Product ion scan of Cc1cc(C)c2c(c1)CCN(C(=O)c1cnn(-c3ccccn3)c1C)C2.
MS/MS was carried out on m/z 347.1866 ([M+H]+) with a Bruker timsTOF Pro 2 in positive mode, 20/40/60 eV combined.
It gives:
78.0341; 9 = C5H4N+
131.0623; 2
145.0404; 7 = C8H5N2O+
186.0675; 100 = C10H8N3O+
347.1872; 30 = C21H23N4O+
CCS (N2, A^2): 187.9
